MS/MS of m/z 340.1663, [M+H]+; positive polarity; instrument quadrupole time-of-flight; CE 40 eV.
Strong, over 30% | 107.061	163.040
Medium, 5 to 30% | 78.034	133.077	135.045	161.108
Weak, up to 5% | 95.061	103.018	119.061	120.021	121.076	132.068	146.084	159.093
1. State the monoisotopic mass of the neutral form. 339.1583
2. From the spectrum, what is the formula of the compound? C19H21N3O3
3. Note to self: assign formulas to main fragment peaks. 163.040 C9H7O3+; 161.108 C10H13N2+; 135.045 C8H7O2+; 133.077 C8H9N2+; 107.061 C6H7N2+; 103.018 C7H3O+; 78.034 C5H4N+
4. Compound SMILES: COC(=O)c1cccc(C(=O)NC2CCN(c3ccccn3)CC2)c1
